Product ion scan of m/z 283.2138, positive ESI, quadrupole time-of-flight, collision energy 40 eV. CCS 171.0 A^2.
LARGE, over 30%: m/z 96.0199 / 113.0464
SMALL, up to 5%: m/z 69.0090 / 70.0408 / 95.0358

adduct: [M+H]+
formula: C14H26N4O2
smiles: CC(C)(C)n1cnc(C(=O)NC(C)(C)C(C)(C)CO)n1
